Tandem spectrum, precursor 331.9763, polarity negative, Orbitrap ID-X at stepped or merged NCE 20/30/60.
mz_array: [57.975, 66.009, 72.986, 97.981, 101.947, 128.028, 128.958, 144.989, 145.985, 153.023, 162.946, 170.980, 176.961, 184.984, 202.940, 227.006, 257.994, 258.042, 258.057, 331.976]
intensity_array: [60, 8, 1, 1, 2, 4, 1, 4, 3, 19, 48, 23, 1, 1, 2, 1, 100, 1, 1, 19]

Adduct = [M-H]-
Formula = C9H11N5OS4
Smiles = CCc1nnc(NC(=O)CSc2nc(SC)ns2)s1
